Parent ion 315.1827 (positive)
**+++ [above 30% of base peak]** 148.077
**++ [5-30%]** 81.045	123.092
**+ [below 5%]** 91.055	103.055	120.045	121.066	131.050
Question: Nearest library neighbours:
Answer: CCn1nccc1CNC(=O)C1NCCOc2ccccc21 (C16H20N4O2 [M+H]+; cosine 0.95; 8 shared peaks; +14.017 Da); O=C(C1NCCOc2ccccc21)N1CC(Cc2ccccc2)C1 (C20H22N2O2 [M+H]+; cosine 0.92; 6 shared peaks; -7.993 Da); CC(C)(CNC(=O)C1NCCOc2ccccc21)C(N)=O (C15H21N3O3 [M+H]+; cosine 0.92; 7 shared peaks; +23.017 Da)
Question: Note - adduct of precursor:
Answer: [M+H]+
Question: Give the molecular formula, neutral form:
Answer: C17H22N4O2
Question: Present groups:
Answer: amide, secondary amine, benzene ring, pyrazole
Question: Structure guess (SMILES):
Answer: CC(C)n1ccc(CNC(=O)C2NCCOc3ccccc32)n1
Question: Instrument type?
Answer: Bruker timsTOF Pro 2
Question: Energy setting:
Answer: 40 eV
